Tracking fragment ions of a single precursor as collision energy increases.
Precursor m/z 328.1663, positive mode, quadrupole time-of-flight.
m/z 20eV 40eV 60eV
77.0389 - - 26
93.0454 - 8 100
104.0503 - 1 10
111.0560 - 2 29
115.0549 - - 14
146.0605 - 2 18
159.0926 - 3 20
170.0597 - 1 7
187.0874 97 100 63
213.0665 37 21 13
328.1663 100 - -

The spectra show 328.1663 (C18H22N3O3+) as the strongest signal at low energy, with 93.0454 (C5H5N2+) taking its place at high energy.
What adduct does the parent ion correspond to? [M+H]+
Note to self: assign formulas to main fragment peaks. 213.0665 C12H9N2O2+; 187.0874 C11H11N2O+; 159.0926 C10H11N2+; 111.0560 C5H7N2O+; 93.0454 C5H5N2+; 77.0389 C6H5+
Best-fit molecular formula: C18H21N3O3
Elucidated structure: O=C(Nc1ccnc(Oc2ccccc2)c1)NC1CCC(O)CC1
